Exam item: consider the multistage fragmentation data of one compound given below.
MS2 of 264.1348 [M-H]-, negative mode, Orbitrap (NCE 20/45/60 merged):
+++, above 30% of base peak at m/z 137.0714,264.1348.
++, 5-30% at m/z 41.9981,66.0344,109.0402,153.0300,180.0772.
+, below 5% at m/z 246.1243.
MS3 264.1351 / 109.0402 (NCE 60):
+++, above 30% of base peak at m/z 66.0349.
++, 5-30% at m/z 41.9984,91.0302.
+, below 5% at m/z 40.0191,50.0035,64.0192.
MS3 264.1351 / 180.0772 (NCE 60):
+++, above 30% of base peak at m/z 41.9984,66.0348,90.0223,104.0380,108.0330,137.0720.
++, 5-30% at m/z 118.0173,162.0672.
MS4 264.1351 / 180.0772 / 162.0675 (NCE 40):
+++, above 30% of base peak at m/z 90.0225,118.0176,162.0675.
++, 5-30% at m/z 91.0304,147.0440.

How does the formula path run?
C13H18N3O3-, minus C8H13NO2 gives C5H5N2O-
C13H18N3O3-, minus C5H8O gives C8H10N3O2-, minus H2O gives C8H8N3O-
1. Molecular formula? C13H19N3O3
2. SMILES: CN(CC1(O)CCCC1)C(=O)c1cc(C(N)=O)c[nH]1
3. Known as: N2-[(1-hydroxycyclopentyl)methyl]-N2-methyl-1H-pyrrole-2,4-dicarboxamide
